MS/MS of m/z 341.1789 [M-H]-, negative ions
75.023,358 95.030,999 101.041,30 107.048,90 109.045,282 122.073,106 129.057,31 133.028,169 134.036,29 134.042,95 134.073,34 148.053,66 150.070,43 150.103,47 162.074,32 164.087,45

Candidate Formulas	C19H23FN4O (+1.7 ppm), C9H21F3N10O (+2.9 ppm), C11H30N6O2S2 (-2.9 ppm), C11H27FN6O3S (+3.6 ppm), C14H32ClN2O3P (+6.6 ppm); 42 CHNOPSFCl formulas within 10 ppm
Formula	C19H23FN4O
Name	3-(3-cyclobutyl-1-methyl-1H-pyrazol-5-yl)-1-cyclopropyl-1-[(3-fluorophenyl)methyl]urea
Smiles	Cn1nc(C2CCC2)cc1NC(=O)N(Cc1cccc(F)c1)C1CC1
Instrument	Bruker timsTOF Pro 2
Collision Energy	60 eV
Ccs	191.4
